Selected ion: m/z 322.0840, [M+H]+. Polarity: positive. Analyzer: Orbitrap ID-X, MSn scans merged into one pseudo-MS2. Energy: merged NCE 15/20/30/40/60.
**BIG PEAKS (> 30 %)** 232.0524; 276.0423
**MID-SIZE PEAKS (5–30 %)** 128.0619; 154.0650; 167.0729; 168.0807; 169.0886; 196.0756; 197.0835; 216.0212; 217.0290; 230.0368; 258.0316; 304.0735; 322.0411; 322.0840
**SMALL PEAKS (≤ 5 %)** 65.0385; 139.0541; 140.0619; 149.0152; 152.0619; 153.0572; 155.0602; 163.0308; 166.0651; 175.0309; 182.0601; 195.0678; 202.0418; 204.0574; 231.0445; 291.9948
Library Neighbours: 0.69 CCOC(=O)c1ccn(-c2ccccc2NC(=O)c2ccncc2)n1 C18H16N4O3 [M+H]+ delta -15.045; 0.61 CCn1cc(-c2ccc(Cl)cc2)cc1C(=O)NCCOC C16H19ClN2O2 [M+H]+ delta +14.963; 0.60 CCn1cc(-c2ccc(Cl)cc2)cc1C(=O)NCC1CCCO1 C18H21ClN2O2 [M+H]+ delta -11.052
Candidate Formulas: C16H16ClNO4 (-0.2 ppm), C14H18ClF2NOS (+0.5 ppm), C7H18ClFN5O4P (-0.5 ppm), C9H13ClF5N5 (-3.9 ppm); 34 CHNOPSFCl formulas within 5 ppm
Formula: C16H16ClNO4
Fragments: 276.0423 C14H11ClNO3+, 258.0316 C14H9ClNO2+, 232.0524 C13H11ClNO+, 230.0368 C13H9ClNO+, 216.0212 C12H7ClNO+, 169.0886 C12H11N+, 168.0807 C12H10N+, 167.0729 C12H9N+
Smiles: CCOC(=O)c1cc(-c2cc(Cl)ccc2C(=O)O)n(C)c1C
